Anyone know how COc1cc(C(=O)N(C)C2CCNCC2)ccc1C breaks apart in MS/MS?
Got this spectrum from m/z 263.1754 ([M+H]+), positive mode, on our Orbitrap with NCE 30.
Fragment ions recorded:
Ion at 149.0597, int. 999 C9H9O2+
Ion at 84.0807, int. 577 C5H10N+
Ion at 180.1021, int. 161 C10H14NO2+
Ion at 56.0495, int. 77 C3H6N+
Ion at 263.1757, int. 46 C15H23N2O2+
Ion at 55.0542, int. 32 C4H7+
Ion at 123.0804, int. 23 C8H11O+
